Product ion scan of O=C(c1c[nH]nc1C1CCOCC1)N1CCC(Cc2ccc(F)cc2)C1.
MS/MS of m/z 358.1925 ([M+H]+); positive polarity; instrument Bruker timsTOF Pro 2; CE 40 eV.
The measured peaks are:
106.0657 | 13; 107.0607 | 4 C6H7N2+; 109.0449 | 17 C7H6F+; 118.0524 | 4 C7H6N2+; 119.0608 | 5 C7H7N2+; 121.0767 | 9; 123.0921 | 5 C7H11N2+; 133.0767 | 70; 135.0585 | 13; 135.0924 | 18; 137.0715 | 5; 149.0716 | 19; 151.0874 | 14; 161.0721 | 37; 163.0898 | 20; 178.1029 | 13 C11H13FN+; 179.0821 | 13 C9H11N2O2+; 180.1194 | 100 C11H15FN+; 340.1825 | 6 C20H23FN3O+; 358.1914 | 4 C20H25FN3O2+
CCS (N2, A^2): 184.1
